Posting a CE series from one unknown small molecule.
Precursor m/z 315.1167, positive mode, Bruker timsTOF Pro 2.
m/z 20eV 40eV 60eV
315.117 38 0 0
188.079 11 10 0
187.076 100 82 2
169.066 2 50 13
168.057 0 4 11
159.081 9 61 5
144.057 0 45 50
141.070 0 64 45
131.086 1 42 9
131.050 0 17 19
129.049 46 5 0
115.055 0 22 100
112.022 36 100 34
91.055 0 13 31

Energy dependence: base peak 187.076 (C12H11O2+) at low CE -> 115.055 (C9H7+) at high CE.
Question: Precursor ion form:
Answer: [M+H]+
Question: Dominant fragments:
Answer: 187.076 C12H11O2+; 169.066 C12H9O+; 168.057 C12H8O+; 159.081 C11H11O+; 144.057 C10H8O+; 141.070 C11H9+; 131.086 C10H11+; 131.050 C9H7O+
Question: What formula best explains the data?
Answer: C17H18N2O2S
Question: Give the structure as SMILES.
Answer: Cc1cnc(CNC(=O)C2CC23CCOc2ccccc23)s1
Question: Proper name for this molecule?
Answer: N-[(5-methyl-1,3-thiazol-2-yl)methyl]-2,3-dihydrospiro[1-benzopyran-4,1'-cyclopropane]-3'-carboxamide
